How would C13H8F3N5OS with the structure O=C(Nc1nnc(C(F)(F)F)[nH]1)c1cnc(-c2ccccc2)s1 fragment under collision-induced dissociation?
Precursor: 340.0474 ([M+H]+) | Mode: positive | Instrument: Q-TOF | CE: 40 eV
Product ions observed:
SMALL PEAKS: [159.0120 [C4HF2N4O+], 160.0219 [C9H6NS+], 237.0055]
MID-SIZE PEAKS: [164.0341, 179.0178 [C4H2F3N4O+]]
BIG PEAKS: [162.0378]
